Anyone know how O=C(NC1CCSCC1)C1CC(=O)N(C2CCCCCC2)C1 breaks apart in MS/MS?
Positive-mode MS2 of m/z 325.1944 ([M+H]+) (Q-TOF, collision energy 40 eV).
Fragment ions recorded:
229.101 28 C10H17N2O2S+
200.075 22 C9H14NO2S+
129.066 31 C5H9N2O2+
126.128 19 C8H16N+
118.069 22 C5H12NS+
112.039 30 C5H6NO2+
101.042 100 C5H9S+
100.039 21 C4H6NO2+
97.102 14 C7H13+
84.045 30 C4H6NO+
67.055 7 C5H7+
Ion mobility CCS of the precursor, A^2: 189.7
